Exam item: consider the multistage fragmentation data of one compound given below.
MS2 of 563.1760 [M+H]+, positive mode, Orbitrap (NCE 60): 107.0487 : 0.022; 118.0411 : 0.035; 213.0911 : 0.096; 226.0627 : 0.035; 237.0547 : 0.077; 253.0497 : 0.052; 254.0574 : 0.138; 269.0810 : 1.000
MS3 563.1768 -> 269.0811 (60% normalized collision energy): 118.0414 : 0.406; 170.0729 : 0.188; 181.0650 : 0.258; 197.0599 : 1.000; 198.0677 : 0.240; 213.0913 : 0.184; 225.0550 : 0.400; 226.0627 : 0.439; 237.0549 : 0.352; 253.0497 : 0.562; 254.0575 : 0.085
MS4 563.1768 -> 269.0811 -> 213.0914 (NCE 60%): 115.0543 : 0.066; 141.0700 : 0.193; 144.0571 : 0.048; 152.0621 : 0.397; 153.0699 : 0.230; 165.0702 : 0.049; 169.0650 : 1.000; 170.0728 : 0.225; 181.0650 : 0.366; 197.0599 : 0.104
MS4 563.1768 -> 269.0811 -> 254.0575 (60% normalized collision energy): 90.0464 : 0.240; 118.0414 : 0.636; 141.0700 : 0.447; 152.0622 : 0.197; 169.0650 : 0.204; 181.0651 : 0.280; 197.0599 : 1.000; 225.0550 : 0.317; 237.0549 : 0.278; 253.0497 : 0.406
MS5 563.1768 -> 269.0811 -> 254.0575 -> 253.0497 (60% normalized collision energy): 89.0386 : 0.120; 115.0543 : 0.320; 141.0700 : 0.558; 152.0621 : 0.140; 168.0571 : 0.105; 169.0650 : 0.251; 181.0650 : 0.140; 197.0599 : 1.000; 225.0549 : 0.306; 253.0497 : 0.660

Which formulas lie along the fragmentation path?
C27H31O13+ -(C11H18O9)-> C16H13O4+ -(C2O2)-> C14H13O2+
C27H31O13+ -(C11H18O9)-> C16H13O4+ -(CH3)-> C15H10O4+ -(H)-> C15H9O4+
formula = C27H30O13
class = Phenylpropanoids and polyketides > Isoflavonoids > Isoflavonoid O-glycosides
smiles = COc1ccc(-c2coc3cc(OC4OC(COC5OCC(O)(CO)C5O)C(O)C(O)C4O)ccc3c2=O)cc1
name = 4'-Methoxy-7-[6-O-D-apio-beta-D-furanosyl-beta-D-glucopyranosyloxy]isoflavone
reported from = Glycosmis pentaphylla
